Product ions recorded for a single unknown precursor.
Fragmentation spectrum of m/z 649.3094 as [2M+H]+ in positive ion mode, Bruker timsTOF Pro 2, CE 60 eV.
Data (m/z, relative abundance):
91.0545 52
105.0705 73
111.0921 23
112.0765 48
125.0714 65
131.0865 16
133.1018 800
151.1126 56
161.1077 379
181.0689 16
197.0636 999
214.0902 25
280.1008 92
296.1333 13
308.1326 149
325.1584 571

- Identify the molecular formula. C16H24N2O3S
- Translate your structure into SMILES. CC(C)(C)c1ccc(S(=O)(=O)NC2CCNC(=O)CC2)cc1
